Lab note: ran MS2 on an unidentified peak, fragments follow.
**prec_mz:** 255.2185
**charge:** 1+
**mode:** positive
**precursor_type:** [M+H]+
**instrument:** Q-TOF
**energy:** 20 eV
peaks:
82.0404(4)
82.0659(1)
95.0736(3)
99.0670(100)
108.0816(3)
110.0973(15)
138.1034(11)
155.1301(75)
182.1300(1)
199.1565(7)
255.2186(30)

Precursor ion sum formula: C13H27N4O+. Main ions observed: 199.1565 C9H19N4O+; 155.1301 C7H15N4+; 138.1034 C7H12N3+; 110.0973 C7H12N+; 99.0670 C3H7N4+; 82.0404 C3H4N3+. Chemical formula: C13H26N4O. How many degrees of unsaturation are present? 3. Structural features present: alcohol, secondary amine. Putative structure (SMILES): CCC(CC)(CO)NCc1cn(C(C)(C)C)nn1.
